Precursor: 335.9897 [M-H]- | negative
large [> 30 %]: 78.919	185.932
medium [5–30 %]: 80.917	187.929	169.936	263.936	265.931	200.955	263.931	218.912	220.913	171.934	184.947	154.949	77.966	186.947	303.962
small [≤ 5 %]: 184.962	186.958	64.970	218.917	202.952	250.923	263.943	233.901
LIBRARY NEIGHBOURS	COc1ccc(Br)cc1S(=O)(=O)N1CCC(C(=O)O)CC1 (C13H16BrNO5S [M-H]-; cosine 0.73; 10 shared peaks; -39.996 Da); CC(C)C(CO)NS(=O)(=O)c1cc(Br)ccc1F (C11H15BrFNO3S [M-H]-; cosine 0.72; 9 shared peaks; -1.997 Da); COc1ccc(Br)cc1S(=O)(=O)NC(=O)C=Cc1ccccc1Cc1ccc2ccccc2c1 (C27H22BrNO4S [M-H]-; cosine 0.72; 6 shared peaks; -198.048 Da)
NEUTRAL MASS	336.9983
FORMULA	C11H16BrNO4S
FRAGMENTS	218.912 C6H4BrO2S-; 169.936 C6H3BrO-; 154.949 C6H4Br-; 78.919 Br-; 77.966 NO2S-
NAME	5-bromo-N-(1-hydroxybutan-2-yl)-2-methoxybenzene-1-sulfonamide
SMILES	CCC(CO)NS(=O)(=O)c1cc(Br)ccc1OC
INSTRUMENT	Bruker timsTOF Pro 2
COLLISION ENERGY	40 eV
CCS	162.4
